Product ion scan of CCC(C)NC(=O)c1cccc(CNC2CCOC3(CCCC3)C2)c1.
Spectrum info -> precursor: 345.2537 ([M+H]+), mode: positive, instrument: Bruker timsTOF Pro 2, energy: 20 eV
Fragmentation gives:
(109.1016 0.040) (C8H13+)
(119.0494 0.028) (C8H7O+)
(139.1122 0.041) (C9H15O+)
(190.1230 0.055) (C12H16NO+)
(207.1496 0.101) (C12H19N2O+)
(233.1654 1.000) (C14H21N2O+)
(245.1651 0.206) (C15H21N2O+)
(263.1757 0.162) (C15H23N2O2+)
(345.2544 0.461) (C21H33N2O2+)
Ion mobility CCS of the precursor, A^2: 198.9
